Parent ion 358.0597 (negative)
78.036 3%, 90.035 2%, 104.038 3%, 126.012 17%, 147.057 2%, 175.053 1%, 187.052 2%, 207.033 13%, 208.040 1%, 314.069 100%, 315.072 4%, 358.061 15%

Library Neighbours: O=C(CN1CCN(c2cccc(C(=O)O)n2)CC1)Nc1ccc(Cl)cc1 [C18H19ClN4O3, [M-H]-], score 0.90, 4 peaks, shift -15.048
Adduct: [M-H]-
Formula: C17H14ClN3O4
Fragments: 314.069 C16H13ClN3O2-, 207.033 C10H8ClN2O-, 126.012 C6H5ClN-, 78.036 C5H4N-
Neutral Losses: CO2 (carbon dioxide) to 314.069
Smiles: O=C(NC1CCN(c2ccccc2Cl)C1=O)c1ccc(C(=O)O)nc1
Instrument: Bruker timsTOF Pro 2
Collision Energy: 20/40/60 eV combined
Ccs: 194.0
